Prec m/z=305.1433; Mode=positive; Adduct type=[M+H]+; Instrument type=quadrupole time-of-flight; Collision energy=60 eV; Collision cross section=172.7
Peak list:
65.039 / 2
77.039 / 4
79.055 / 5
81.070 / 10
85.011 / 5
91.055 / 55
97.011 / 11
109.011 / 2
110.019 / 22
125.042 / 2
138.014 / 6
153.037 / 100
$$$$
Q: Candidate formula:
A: C15H20N4OS
Q: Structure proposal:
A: CCc1cc(C(=O)N2CCCC(n3cncn3)C2)sc1C
